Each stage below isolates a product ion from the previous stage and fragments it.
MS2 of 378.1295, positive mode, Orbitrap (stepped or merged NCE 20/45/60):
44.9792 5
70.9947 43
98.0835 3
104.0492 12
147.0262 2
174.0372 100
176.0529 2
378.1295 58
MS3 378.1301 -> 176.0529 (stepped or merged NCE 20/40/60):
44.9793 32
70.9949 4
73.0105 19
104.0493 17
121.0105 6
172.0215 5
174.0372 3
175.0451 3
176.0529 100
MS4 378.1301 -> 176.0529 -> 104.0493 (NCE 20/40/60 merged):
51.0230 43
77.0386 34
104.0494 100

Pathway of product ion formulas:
C18H24N3O2S2+ -(C8H14N2O2S)-> C10H10NS+
Ionization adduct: [M+H]+
Chemical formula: C18H23N3O2S2
SMILES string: O=S(=O)(C1CC1)N1CCCN(Cc2csc(-c3ccccc3)n2)CC1
